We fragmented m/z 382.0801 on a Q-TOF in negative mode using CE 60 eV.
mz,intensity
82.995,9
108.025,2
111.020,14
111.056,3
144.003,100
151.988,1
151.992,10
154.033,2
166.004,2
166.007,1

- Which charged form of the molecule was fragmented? [M-H]-
- MS2 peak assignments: 144.003 C6H4ClFN-, 82.995 C4H3S-
- Deduce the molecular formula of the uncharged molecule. C17H19ClFN3O2S
- Substructures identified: amide; tertiary amine; benzene ring; thiophene; aryl fluoride; aryl chloride
- Canonical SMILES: c1(CNC(=O)CN(CC)CC(=O)Nc2cc(Cl)ccc2F)cccs1
